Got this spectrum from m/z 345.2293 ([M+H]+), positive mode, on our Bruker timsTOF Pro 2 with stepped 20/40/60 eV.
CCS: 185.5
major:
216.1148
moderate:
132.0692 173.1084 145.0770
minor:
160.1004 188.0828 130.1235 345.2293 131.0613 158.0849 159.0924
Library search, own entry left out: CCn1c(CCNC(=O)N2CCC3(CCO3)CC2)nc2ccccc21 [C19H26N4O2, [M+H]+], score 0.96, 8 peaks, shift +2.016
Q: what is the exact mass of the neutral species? 344.2212
Which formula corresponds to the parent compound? C19H28N4O2
What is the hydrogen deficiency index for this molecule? 8
Q: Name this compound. N-[2-(1-ethyl-1H-1,3-benzodiazol-2-yl)ethyl]-3-methoxy-4-methylpiperidine-1-carboxamide
Report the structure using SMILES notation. CCn1c(CCNC(=O)N2CCC(C)C(OC)C2)nc2ccccc21
